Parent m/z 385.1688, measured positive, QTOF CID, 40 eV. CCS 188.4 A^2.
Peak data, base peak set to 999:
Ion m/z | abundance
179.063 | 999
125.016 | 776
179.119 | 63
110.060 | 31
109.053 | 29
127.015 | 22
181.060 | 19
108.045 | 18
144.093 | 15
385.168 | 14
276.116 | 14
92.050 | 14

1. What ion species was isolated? [M+H]+
2. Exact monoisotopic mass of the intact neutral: 384.1605
3. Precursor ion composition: C22H26ClN2O2+
4. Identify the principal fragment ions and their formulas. 179.063 C11H12Cl+, 125.016 C7H6Cl+, 110.060 C6H8NO+
5. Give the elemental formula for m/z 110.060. C6H8NO+
6. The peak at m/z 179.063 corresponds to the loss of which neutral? C11H14N2O2
7. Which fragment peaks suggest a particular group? 125.016 = chlorobenzyl
8. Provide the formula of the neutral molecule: C22H25ClN2O2
9. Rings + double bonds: 11
10. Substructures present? amide; benzene ring; pyridine; pyrrolidine; aryl chloride
11. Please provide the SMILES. O=C(N1CCC(OCc2ccncc2)C1)C1(c2cccc(Cl)c2)CCCC1
